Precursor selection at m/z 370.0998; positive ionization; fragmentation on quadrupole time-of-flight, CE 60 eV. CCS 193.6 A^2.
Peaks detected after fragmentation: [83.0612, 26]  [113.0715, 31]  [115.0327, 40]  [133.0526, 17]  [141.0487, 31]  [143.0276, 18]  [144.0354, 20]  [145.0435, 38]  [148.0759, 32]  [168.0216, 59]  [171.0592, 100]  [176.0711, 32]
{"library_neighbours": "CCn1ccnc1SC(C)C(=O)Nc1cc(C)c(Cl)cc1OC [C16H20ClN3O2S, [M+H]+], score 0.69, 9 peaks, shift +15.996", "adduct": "[M+H]+", "neutral_mass": "369.0914", "candidate_formulas": "C14H25ClNO4PS (-1.4 ppm), C16H20ClN3O3S (+3.1 ppm), C12H18F3N5OS2 (+5.5 ppm); 126 CHNOPSFCl formulas within 10 ppm", "formula": "C16H20ClN3O3S", "fragments": "171.0592 C7H11N2OS+, 168.0216 C8H7ClNO+, 115.0327 C4H7N2S+", "smiles": "COc1cc(Cl)c(C)cc1NC(=O)C(C)Sc1ncc(CO)n1C", "name": "N-(4-chloro-2-methoxy-5-methylphenyl)-2-{[5-(hydroxymethyl)-1-methyl-1H-imidazol-2-yl]sulfanyl}propanamide"}
